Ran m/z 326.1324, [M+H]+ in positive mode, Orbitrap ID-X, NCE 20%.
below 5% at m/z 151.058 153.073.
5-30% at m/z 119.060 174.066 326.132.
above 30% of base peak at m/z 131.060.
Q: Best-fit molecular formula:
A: C18H19N3OS
Q: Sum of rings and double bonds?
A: 11
Q: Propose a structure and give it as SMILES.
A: O=C(NCc1cnn2ccccc12)C1(c2cccs2)CCCC1
